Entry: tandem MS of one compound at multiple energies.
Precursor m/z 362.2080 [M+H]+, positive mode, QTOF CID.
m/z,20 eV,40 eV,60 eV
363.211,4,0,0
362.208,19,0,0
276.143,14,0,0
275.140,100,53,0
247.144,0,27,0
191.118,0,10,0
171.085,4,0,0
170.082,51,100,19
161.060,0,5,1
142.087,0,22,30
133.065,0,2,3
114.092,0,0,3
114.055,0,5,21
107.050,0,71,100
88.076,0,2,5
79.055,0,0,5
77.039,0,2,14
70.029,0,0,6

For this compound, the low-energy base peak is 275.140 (C15H19N2O3+) and the high-energy base peak is 107.050 (C7H7O+).
1. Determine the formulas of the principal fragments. 275.140 C15H19N2O3+; 247.144 C14H19N2O2+; 170.082 C8H12NO3+; 142.087 C7H12NO2+; 114.055 C5H8NO2+; 107.050 C7H7O+; 77.039 C6H5+
2. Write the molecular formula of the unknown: C19H27N3O4
3. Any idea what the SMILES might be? O=C(CCC(=O)N1CCN(Cc2cccc(O)c2)CC1)N1CCOCC1
